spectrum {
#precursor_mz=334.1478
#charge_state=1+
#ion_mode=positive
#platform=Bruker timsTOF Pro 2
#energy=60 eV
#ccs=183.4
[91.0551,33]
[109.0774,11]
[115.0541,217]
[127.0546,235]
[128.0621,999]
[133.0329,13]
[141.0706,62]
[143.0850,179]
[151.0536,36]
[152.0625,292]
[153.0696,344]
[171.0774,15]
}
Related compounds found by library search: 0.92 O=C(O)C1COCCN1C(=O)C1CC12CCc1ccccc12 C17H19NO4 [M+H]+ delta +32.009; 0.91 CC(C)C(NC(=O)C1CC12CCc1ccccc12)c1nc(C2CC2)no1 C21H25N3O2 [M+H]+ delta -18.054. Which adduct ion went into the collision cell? [M+H]+. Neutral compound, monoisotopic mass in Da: 333.1399. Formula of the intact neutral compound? C18H23NO3S. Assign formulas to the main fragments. 153.0696 C12H9+, 152.0625 C12H8+, 128.0621 C10H8+. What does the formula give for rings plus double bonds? 8. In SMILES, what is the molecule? CN(CC1CCS(=O)(=O)C1)C(=O)C1CC12CCc1ccccc12.
